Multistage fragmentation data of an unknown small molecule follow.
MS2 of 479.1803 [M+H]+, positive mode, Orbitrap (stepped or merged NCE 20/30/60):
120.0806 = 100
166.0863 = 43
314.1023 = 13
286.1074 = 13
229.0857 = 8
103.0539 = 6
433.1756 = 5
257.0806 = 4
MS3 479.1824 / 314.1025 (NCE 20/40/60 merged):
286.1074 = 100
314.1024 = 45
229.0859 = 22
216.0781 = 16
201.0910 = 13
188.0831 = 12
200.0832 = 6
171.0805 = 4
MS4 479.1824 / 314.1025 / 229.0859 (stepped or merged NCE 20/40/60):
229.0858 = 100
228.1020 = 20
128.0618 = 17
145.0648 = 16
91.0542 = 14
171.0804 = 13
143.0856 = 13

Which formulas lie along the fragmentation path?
C26H27N2O7+, minus C9H11NO2 gives C17H16NO5+, minus C3H3NO2 gives C14H13O3+
Question: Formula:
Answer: C26H26N2O7
Question: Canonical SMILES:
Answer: O=C(COc1ccc2c3c(c(=O)oc2c1)CCCC3)NCC(=O)NC(Cc1ccccc1)C(=O)O
Question: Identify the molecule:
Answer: EiM07-17378
